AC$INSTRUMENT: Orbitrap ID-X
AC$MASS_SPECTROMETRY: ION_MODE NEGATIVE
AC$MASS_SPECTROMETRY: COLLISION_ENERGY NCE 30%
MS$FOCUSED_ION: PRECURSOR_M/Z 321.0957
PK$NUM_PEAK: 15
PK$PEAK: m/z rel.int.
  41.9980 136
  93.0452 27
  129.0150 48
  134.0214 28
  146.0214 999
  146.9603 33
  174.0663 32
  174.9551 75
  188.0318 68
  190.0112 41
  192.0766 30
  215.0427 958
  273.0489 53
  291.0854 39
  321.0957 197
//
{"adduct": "[M-H]-", "neutral_losses": "CH2O (formaldehyde) to 291.0854", "formula": "C15H13F3N4O", "smiles": "O=C(NC1CN(c2ccccn2)C1)c1ccc(C(F)(F)F)nc1", "name": "N-[1-(pyridin-2-yl)azetidin-3-yl]-6-(trifluoromethyl)pyridine-3-carboxamide"}
